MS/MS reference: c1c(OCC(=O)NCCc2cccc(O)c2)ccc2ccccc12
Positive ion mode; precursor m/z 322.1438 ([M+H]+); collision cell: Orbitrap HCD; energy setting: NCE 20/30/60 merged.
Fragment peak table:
# > 30 %
121.0646; 129.0696; 150.0912; 157.0646
# 5–30 %
138.0911; 144.0568; 145.0645; 322.1444
